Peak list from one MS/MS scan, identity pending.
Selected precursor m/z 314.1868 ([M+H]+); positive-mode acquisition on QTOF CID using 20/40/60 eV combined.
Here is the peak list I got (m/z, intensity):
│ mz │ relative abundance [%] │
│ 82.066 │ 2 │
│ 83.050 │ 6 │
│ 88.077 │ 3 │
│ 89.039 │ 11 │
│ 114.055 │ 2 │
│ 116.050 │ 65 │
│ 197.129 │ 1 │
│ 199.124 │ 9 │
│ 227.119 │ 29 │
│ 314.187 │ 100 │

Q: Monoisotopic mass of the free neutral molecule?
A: 313.1790
Q: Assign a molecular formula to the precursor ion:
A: C18H24N3O2+
Q: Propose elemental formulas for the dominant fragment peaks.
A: 227.119 C14H15N2O+; 116.050 C8H6N+; 89.039 C7H5+
Q: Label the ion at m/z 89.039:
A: C7H5+
Q: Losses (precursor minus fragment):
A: C4H9NO (morpholine) to 227.119
Q: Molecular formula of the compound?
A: C18H23N3O2
Q: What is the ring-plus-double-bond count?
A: 9
Q: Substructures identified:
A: amide; tertiary amine; nitrile; benzene ring; morpholine; pyrrolidine
Q: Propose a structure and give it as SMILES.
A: C1(C(=O)N2CCOCC2)CN(Cc2ccc(C#N)cc2)CC1C
